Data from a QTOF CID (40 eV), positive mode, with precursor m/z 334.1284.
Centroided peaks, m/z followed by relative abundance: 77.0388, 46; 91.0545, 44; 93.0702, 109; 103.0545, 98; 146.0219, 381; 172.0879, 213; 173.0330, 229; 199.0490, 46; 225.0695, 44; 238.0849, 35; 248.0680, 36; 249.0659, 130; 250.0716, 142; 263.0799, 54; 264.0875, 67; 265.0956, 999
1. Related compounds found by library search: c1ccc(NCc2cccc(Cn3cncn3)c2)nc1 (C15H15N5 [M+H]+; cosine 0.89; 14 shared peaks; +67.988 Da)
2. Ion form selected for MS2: [M+H]+
3. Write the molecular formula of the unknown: C16H14F3N5
4. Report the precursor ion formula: C16H15F3N5+
5. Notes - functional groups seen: benzene ring; pyridine; trifluoromethyl
6. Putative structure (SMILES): FC(F)(F)c1ccnc(NCc2cccc(Cn3cncn3)c2)c1
